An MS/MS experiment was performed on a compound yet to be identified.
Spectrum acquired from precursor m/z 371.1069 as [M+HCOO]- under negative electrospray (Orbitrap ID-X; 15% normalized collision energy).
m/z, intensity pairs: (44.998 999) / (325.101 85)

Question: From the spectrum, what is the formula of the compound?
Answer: C18H18N2O2S
Question: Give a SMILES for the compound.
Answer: c1(-c2cncc(CNC(=O)CCc3sccc3C)c2)ccoc1
